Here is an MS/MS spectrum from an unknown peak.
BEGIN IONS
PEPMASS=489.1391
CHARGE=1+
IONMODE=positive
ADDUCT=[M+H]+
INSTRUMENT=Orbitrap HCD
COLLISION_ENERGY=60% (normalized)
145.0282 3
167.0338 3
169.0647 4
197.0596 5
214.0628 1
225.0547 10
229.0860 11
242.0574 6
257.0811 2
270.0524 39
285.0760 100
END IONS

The [M+H]+ assignment implies a neutral mass of 489.1391 - 1.0073 = 488.1318 Da.
Even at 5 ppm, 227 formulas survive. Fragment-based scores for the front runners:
C24H24O11 -0.1 ppm, 100%
C19H29N4O5PS2 +0.3 ppm, 100%
C17H23F2N8O3PS -0.3 ppm, 100%
C22H26F2O8S +0.4 ppm, 100%
C25H23ClF2N2O4 +0.8 ppm, 100%
Candidate C24H24O11 preferred (-0.1 ppm, RDBE 13); candidates such as C22H26F2O8S achieve the same coverage only with more heteroatom kinds.
Candidate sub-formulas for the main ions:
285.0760 C16H13O5+, loss of C8H12O6
270.0524 C15H10O5+, loss of C9H15O6
242.0574 C14H10O4+, loss of C10H15O7
225.0547 C14H9O3+, loss of C10H16O8
Rough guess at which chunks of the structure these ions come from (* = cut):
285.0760 *Oc1cc2occ(-c3ccc(O)cc3)c(=O)c2cc1OC
270.0524 *Oc1cc2occ(-c3ccc(O)cc3)c(=O)c2cc1O*
Answer: 6''-O-ACETYLGLYCITIN; C24H24O11; COc1cc2c(=O)c(-c3ccc(O)cc3)coc2cc1OC1OC(COC(C)=O)C(O)C(O)C1O
Natural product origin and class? Shikimates and Phenylpropanoids; Isoflavonoids; Isoflavones
Common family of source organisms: Fabaceae
